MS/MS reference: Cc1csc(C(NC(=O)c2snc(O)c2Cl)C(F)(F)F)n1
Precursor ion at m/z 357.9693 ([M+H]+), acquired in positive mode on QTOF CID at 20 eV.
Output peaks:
161.942,301 [C4HClNO2S+] 180.010,147 [C6H5F3NS+] 282.988,34 297.951,206 [C10H5ClN3O2S2+] 317.958,178 [C10H6ClFN3O2S2+] 337.964,1000 [C10H7ClF2N3O2S2+] 357.970,897 [C10H8ClF3N3O2S2+]
